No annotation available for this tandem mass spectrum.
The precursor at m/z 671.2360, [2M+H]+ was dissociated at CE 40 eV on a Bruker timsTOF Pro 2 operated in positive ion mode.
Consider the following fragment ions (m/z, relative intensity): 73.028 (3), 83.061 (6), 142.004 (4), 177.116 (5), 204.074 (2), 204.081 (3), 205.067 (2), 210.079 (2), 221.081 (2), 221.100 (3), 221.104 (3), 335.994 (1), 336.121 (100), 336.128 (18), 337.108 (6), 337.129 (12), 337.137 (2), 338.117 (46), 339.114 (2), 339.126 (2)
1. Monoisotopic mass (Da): 335.1149
2. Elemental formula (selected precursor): C30H37Cl2N10O4+
3. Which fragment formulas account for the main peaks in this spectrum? 142.004 C6H5ClNO+; 83.061 C4H7N2+
4. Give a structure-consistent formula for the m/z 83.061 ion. C4H7N2+
5. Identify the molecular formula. C15H18ClN5O2
6. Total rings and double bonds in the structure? 9
7. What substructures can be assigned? amide; lactam; imidazole; aryl chloride
8. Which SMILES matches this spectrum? O=C1CCC(NC(=O)c2cc(Cl)cn2C)C(c2cncn2C)N1
